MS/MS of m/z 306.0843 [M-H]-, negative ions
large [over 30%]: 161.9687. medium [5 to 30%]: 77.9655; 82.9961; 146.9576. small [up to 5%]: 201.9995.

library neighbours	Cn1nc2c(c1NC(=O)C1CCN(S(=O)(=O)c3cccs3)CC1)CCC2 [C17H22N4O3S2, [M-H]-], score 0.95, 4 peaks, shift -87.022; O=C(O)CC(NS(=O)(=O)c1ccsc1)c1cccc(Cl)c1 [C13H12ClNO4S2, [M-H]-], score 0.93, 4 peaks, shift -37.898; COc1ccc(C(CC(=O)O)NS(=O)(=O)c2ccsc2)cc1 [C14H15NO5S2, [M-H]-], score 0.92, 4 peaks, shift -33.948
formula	C12H21NO4S2
precursor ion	C12H20NO4S2-
fragments	161.9687 C4H4NO2S2-; 82.9961 C4H3S-; 77.9655 NO2S-
smiles	CC(C)(C)C(O)CC(CO)NS(=O)(=O)c1cccs1
name	N-(1,4-dihydroxy-5,5-dimethylhexan-2-yl)thiophene-2-sulfonamide
instrument	Bruker timsTOF Pro 2
collision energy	40 eV
ccs	168.3
